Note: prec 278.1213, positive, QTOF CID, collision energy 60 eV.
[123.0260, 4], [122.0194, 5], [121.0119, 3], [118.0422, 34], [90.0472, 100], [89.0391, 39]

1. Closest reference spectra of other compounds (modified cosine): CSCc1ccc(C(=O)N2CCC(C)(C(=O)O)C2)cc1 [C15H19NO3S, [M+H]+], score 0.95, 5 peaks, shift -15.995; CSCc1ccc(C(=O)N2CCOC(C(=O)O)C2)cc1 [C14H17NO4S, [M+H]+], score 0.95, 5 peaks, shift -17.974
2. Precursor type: [M+H-H2O]+
3. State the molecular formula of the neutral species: C15H21NO3S
4. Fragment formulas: 118.0422 C8H6O+, 90.0472 C7H6+, 89.0391 C7H5+
5. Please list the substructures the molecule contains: carboxylic acid, amide, thioether, benzene ring
6. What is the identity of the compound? 3-({4-[(ethylsulfanyl)methyl]phenyl}formamido)-2,2-dimethylpropanoic acid
7. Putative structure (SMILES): CCSCc1ccc(C(=O)NCC(C)(C)C(=O)O)cc1
